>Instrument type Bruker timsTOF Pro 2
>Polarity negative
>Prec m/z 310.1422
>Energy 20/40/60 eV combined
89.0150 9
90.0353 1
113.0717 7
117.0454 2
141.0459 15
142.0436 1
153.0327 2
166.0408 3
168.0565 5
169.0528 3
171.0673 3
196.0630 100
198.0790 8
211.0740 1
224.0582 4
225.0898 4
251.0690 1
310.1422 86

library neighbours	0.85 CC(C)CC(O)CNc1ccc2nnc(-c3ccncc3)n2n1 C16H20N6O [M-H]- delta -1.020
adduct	[M-H]-
neutral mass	311.1495
formula	C15H17N7O
precursor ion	C15H16N7O-
fragments	198.0790 C10H8N5-, 196.0630 C10H6N5-, 113.0717 C5H9N2O-
smiles	CC(C)NC(=O)CNc1ccc2nnc(-c3ccccn3)n2n1
